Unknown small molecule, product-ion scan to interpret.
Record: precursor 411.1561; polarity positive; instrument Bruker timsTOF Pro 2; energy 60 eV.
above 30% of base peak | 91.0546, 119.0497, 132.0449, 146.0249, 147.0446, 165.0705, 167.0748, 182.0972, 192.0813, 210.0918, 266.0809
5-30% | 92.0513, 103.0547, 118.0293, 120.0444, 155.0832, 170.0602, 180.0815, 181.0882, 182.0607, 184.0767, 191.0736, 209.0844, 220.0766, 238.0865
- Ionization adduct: [M+H]+
- Neutral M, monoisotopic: 410.1478
- Hallmark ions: 91.0546 = benzyl/tropylium
- Give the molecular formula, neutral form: C22H22N2O6
- Candidate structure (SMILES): O=C(c1cccc(NC(=O)C2Cc3ccccc3O2)c1)N1CCC(O)(C(=O)O)CC1
- Compound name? 1-[3-(2,3-dihydro-1-benzofuran-2-amido)benzoyl]-4-hydroxypiperidine-4-carboxylic acid
